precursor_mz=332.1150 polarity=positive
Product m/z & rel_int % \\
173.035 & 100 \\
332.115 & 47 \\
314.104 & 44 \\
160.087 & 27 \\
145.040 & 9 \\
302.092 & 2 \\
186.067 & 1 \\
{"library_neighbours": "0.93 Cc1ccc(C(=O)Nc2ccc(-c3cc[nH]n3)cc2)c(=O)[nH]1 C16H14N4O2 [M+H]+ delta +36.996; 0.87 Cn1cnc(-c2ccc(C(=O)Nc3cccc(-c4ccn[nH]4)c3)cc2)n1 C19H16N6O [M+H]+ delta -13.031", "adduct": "[M+H]+", "candidate_formulas": "C13H16F3N5S (-0.4 ppm), C18H13N5O2 (+2.4 ppm), C15H17ClF3N3 (+4.3 ppm); 56 CHNOPSFCl formulas within 10 ppm", "formula": "C18H13N5O2", "fragments": "314.104 C18H12N5O+; 173.035 C9H5N2O2+; 160.087 C9H10N3+; 145.040 C8H5N2O+", "smiles": "O=C(Nc1cccc(-c2ccn[nH]2)c1)c1n[nH]c(=O)c2ccccc12", "name": "4-oxo-N-[3-(1H-pyrazol-5-yl)phenyl]-3,4-dihydrophthalazine-1-carboxamide", "instrument": "Bruker timsTOF Pro 2", "collision_energy": "20 eV", "ccs": "190.2"}
